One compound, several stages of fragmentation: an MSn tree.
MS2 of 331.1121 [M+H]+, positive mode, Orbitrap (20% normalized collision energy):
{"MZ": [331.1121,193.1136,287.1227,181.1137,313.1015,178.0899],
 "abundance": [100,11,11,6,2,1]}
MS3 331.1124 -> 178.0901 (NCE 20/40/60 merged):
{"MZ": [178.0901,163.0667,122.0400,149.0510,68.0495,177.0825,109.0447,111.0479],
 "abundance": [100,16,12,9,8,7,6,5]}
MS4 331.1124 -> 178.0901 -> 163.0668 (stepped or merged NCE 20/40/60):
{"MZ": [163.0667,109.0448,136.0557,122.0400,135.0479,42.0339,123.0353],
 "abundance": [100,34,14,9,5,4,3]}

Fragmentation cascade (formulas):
C14H20FN2O4S+ -(C7H4FNO2)-> C7H16NO2S+ -(CH3)-> C6H13NO2S+
- Suggest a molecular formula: C14H19FN2O4S
- Putative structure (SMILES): C(C(=O)O)S(=O)(=O)CCN1CCN(c2ccc(F)cc2)CC1
